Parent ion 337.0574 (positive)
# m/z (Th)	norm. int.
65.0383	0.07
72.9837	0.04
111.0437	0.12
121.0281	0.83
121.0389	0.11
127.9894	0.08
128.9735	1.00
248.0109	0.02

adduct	[M+H]+
neutral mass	336.0513
formula	C15H13ClN2O5
fragments	128.9735 C5H2ClO2+; 127.9894 C5H3ClNO+; 72.9837 C3H2Cl+
smiles	O=C(O)CCNC(=O)c1ccc(NC(=O)c2ccc(Cl)o2)cc1
instrument	Orbitrap ID-X
collision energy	NCE 60%
